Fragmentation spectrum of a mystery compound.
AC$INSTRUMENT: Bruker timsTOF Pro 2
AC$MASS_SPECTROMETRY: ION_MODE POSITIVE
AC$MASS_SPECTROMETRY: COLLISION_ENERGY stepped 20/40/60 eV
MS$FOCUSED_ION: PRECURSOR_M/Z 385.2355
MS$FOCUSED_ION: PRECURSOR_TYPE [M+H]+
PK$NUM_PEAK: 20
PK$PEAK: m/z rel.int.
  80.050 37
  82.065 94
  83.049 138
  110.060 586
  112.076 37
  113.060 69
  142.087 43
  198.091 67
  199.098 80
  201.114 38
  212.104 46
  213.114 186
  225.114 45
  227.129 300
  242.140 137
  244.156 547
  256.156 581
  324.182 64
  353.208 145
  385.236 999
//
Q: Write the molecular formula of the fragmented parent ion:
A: C20H29N6O2+
Q: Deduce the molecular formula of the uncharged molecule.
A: C20H28N6O2
Q: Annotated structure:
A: COCC1(C(=O)N2CCC(c3nccc(-c4cnn(C)c4)n3)CC2)CCNC1
